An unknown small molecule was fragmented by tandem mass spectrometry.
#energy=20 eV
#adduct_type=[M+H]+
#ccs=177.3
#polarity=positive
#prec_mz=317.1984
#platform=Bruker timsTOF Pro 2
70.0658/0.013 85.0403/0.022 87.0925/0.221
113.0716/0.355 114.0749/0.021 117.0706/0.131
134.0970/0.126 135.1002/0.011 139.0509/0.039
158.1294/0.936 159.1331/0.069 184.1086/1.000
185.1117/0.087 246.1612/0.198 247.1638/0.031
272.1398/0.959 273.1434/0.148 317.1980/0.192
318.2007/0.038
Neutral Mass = 316.1899
Precursor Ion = C17H25N4O2+
Fragments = 272.1398 C15H18N3O2+; 184.1086 C8H14N3O2+; 158.1294 C7H16N3O+
Neutral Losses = C2H7N (dimethylamine or ethylamine) to 272.1398
Formula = C17H24N4O2
Rdbe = 8
Groups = urea, benzene ring, pyrrolidine
Smiles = CCNC(=O)N1CCC(NC(=O)NC2CC2c2ccccc2)C1
